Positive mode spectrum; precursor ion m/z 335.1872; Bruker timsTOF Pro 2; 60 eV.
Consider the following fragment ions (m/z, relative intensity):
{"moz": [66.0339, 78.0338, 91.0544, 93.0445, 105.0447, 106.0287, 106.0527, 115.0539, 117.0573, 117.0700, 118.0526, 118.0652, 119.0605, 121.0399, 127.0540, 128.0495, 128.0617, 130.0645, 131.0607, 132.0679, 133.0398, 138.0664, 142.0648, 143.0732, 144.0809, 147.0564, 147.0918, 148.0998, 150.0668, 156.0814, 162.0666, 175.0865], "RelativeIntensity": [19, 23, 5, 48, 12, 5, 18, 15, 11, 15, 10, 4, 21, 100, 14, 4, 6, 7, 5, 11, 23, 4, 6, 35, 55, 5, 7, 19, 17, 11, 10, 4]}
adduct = [M+H]+
neutral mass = 334.1794
precursor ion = C20H23N4O+
formula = C20H22N4O
rdbe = 12
smiles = [nH]1cc(CCNC(=O)c2ccc(NCC3CC3)nc2)c2ccccc12
